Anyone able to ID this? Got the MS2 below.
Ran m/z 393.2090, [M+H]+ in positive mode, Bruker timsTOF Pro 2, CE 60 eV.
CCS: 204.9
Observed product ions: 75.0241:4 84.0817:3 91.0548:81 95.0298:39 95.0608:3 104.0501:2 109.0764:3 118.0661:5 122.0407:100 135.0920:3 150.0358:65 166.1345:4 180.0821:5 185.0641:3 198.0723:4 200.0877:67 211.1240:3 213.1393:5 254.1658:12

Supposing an [M+H]+ ion, M works out to 393.2090 - 1.0073 = 392.2017 Da.
75 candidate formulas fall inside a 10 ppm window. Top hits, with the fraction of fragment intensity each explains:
C23H25FN4O +1.2 ppm, 100%
C20H26F2N4O2 -1.7 ppm, 100%
C13H23F3N10O +2.3 ppm, 98%
The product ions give C23H25FN4O and C20H26F2N4O2 the same support; formula: C23H25FN4O (+1.2 ppm, RDBE 13).
MS2 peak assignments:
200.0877 C13H11FN+, loss of C10H15N3O
198.0723 C13H9FN+, loss of C10H17N3O
150.0358 C8H5FNO+, loss of C15H21N3
122.0407 C7H5FN+, loss of C16H21N3O
109.0764 C6H9N2+, loss of C17H17FN2O
95.0608 C5H7N2+, loss of C18H19FN2O
95.0298 C6H4F+, loss of C17H22N4O
84.0817 C5H10N+, loss of C18H16FN3O; tetrahydropyridinium (piperidine type)
Substructures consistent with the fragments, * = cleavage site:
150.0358 *C(*)C(=O)Nc1ccc(F)cc1
95.0608 *C(*)c1ccnn1C
95.0298 *c1ccc(F)cc1
84.0817 *C1CCN(*)CC1
Answer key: N-(4-fluorophenyl)-2-[4-(1-methyl-1H-pyrazol-5-yl)piperidin-1-yl]-2-phenylacetamide (C23H25FN4O); SMILES Cn1nccc1C1CCN(C(C(=O)Nc2ccc(F)cc2)c2ccccc2)CC1
